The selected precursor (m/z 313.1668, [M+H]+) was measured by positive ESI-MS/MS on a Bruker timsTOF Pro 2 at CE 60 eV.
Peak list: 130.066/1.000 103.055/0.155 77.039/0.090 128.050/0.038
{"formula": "C17H20N4O2", "rdbe": "10", "smiles": "Cc1noc(C2CCC(CNCc3cccc4cc[nH]c34)O2)n1"}
